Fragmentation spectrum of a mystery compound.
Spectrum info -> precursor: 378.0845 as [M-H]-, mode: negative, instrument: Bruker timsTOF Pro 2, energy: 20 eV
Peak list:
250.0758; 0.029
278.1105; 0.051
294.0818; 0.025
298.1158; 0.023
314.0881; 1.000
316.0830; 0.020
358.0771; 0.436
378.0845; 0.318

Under [M-H]-, neutral M equals 378.0845 + 1.0073 = 379.0918 Da.
Of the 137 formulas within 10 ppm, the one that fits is C15H17ClF3N3O3 (+1.9 ppm, RDBE 7).
Can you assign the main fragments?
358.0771 C15H15ClF2N3O3-, loss of hydrogen fluoride (FH)
314.0881 C14H15ClF2N3O-, loss of CHFO2
278.1105 C14H14F2N3O-, loss of CH2ClFO2
What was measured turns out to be O=C(CC(F)(F)F)NCC1CCCN(c2ncc(C(=O)O)cc2Cl)C1, i.e. C15H17ClF3N3O3.
